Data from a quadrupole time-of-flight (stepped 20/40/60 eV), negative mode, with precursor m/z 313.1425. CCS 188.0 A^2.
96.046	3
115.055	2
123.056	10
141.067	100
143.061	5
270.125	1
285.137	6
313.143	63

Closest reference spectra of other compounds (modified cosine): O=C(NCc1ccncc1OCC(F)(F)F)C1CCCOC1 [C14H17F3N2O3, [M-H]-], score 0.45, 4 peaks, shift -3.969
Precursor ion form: [M-H]-
Predicted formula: C15H18N6O2
Detected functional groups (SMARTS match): amide; lactam; benzene ring
Molecular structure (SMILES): CC(NC(=O)C1CCCC(=O)N1)c1ccc(-c2nn[nH]n2)cc1
